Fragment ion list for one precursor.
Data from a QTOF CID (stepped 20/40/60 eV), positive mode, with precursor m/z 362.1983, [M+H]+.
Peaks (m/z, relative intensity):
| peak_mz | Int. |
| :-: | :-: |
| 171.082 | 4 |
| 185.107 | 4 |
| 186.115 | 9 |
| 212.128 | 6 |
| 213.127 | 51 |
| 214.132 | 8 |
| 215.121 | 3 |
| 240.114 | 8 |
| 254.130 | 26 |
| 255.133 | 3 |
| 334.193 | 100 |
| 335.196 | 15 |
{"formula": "C21H23N5O", "smiles": "C#CCCC1(CCC(=O)Nc2ccc(-c3ncc4n3CCCC4)cc2)N=N1"}
